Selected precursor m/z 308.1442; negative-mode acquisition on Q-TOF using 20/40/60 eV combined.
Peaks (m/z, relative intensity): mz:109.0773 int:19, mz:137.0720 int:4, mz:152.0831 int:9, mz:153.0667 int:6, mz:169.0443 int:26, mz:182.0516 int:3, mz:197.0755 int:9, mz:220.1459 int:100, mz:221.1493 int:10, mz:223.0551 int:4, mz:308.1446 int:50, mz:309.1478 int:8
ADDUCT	[M-H]-
NEUTRAL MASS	309.1511
CANDIDATE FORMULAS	C15H23N3O2S (+1.2 ppm), C10H24ClN7S (+4.0 ppm), C12H21F6NO (-4.1 ppm), C17H24ClNO2 (+6.2 ppm); 27 CHNOPSFCl formulas within 10 ppm
FORMULA	C15H23N3O2S
FRAGMENTS	223.0551 C10H11N2O2S-; 197.0755 C9H13N2OS-; 169.0443 C7H9N2OS-; 137.0720 C7H9N2O-; 109.0773 C6H9N2-
NAME	N-cyclopentyl-2-[(4-hydroxy-6-propylpyrimidin-2-yl)sulfanyl]propanamide
SMILES	CCCc1cc(O)nc(SC(C)C(=O)NC2CCCC2)n1
